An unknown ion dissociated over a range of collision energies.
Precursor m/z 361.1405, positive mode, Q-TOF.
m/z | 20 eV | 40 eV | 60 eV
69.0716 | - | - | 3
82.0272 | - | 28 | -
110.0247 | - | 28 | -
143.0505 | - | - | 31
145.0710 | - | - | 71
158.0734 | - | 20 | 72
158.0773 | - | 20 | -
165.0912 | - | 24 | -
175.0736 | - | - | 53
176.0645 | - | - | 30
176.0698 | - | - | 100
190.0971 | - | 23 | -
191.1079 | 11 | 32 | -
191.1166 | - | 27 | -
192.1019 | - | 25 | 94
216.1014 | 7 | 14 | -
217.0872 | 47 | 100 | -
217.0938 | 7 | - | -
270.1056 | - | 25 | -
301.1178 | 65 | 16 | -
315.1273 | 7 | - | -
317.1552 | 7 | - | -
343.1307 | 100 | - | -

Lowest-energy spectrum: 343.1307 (C18H19N2O5+) on top. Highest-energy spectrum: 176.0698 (C10H10NO2+) on top.
{"adduct": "[M+H]+", "fragments": "343.1307 C18H19N2O5+, 217.0872 C13H13O3+, 216.1014 C13H14NO2+, 192.1019 C11H14NO2+, 191.1079 C12H15O2+, 176.0698 C10H10NO2+, 165.0912 C10H13O2+, 158.0734 C11H10O+", "formula": "C18H20N2O6", "name": "2-[6,7-dimethoxy-2-(3-methyl-1,2-oxazole-5-carbonyl)-1,2,3,4-tetrahydroisoquinolin-1-yl]acetic acid", "smiles": "COc1cc2c(cc1OC)C(CC(=O)O)N(C(=O)c1cc(C)no1)CC2"}
